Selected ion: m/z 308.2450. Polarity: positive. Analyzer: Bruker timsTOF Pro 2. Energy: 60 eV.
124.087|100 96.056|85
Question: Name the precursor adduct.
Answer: [M+H]+
Question: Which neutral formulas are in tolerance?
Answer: C16H29N5O (+1.7 ppm), C13H30FN5O2 (-2.1 ppm), C14H34N3O2P (-3.7 ppm), C15H34ClN3O (-4.3 ppm), C15H33NO5 (+6.0 ppm); 6 CHNOPSFCl formulas within 10 ppm
Question: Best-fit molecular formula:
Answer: C16H29N5O
Question: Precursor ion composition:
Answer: C16H30N5O+
Question: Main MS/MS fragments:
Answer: 124.087 C6H10N3+, 96.056 C4H6N3+
Question: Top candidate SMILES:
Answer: CCn1nc(C)c(CN2CCCCC2CN2CCOCC2)n1
